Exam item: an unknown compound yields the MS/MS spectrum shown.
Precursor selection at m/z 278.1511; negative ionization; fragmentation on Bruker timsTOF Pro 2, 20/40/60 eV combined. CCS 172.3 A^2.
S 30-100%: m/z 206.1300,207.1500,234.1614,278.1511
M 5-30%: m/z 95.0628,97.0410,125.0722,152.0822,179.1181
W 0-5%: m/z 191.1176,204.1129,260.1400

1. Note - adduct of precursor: [M-H]-
2. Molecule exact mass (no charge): 279.1583
3. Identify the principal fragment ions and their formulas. 260.1400 C14H18N3O2-, 234.1614 C13H20N3O-, 206.1300 C11H16N3O-, 204.1129 C11H14N3O-, 152.0822 C7H10N3O-, 125.0722 C6H9N2O-, 97.0410 C4H5N2O-, 95.0628 C5H7N2-
4. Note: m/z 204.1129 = C11H14N3O-
5. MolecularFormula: C14H21N3O3
6. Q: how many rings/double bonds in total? 6
7. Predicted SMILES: CCn1cc(C(=O)N(CC(=O)O)C2CCCCC2)cn1
